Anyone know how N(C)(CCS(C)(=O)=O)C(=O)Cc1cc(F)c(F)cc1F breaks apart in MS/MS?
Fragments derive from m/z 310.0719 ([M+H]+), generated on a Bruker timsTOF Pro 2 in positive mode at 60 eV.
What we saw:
95.0161 161
95.0292 50
119.0102 38
125.0199 181
145.0265 999
CCS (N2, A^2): 160.7
